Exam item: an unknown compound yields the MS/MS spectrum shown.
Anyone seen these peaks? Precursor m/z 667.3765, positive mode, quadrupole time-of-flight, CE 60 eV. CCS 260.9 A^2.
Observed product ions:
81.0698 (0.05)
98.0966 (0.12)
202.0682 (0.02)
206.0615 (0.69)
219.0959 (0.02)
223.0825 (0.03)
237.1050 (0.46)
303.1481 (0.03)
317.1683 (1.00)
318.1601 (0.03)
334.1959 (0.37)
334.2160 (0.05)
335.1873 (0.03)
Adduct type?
[2M+H]+
Exact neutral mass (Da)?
333.1853
Precursor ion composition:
C36H49F2N6O4+
Identify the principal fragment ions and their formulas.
206.0615 C11H9FNO2+, 98.0966 C6H12N+, 81.0698 C6H9+
Give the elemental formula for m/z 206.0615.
C11H9FNO2+
Provide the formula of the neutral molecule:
C18H24FN3O2
What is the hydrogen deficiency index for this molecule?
8
What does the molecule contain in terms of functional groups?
amide; lactam; primary amine; benzene ring; aryl fluoride
Which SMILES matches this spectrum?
N(C)(C(=O)c1cc(N2CCCC2=O)ccc1F)C1CCC(N)CC1
